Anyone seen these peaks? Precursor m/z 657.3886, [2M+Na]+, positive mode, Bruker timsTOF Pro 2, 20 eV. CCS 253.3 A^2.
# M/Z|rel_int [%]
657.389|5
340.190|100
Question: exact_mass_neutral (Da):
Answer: 317.1991
Question: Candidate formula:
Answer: C19H27NO3
